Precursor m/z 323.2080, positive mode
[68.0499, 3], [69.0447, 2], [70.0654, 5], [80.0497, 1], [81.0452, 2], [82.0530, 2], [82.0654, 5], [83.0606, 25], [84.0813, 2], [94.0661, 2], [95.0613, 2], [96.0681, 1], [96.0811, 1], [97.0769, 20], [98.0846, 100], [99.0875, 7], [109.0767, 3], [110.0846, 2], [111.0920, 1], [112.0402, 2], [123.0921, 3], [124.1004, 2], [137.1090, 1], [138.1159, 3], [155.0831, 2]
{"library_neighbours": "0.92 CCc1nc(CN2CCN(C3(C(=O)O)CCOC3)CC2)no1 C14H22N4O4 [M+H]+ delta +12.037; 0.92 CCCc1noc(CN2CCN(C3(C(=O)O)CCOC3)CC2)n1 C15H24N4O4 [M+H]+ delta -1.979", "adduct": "[M+H]+", "candidate_formulas": "C16H26N4O3 (+0.7 ppm), C15H30O7 (+4.9 ppm), C16H31FO3S (+9.1 ppm), C13H30N4O3S (-9.7 ppm); 18 CHNOPSFCl formulas within 10 ppm", "formula": "C16H26N4O3", "fragments": "109.0767 C6H9N2+; 98.0846 C5H10N2+; 97.0769 C5H9N2+; 83.0606 C4H7N2+; 82.0654 C5H8N+; 70.0654 C4H8N+; 68.0499 C4H6N+", "groups": "lactone, tertiary amine, piperazine", "smiles": "O=C1OC(C)CC1N1CCN(Cc2noc(C(C)(C)C)n2)CC1", "instrument": "Bruker timsTOF Pro 2", "collision_energy": "60 eV", "ccs": "180.5"}
